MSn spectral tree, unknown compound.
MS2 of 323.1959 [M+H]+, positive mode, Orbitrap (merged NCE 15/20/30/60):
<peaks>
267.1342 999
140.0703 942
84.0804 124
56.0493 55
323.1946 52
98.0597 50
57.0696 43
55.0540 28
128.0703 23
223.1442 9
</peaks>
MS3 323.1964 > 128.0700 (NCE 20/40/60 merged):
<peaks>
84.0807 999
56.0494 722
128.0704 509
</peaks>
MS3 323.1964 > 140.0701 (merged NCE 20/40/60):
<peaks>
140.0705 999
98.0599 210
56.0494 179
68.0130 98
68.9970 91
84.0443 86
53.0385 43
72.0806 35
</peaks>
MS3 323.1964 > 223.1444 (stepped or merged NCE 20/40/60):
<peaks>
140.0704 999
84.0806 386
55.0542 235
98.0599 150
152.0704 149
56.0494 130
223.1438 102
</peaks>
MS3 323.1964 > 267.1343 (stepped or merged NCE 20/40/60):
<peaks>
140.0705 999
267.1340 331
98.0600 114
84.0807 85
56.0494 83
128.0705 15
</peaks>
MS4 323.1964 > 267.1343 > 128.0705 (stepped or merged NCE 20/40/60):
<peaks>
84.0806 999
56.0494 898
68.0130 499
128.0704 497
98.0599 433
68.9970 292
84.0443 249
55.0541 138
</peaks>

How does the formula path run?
C17H27N2O4+ -(C11H17NO2)-> C6H10NO2+
C17H27N2O4+ -(C10H17NO2)-> C7H10NO2+
C17H27N2O4+ -(C5H8O2)-> C12H19N2O2+
C17H27N2O4+ -(C4H8)-> C13H19N2O4+ -(C7H9NO2)-> C6H10NO2+
{"formula": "C17H26N2O4", "smiles": "Cc1cc(OC2CCN(C(=O)OC(C)(C)C)CC2)cc(=O)n1C"}
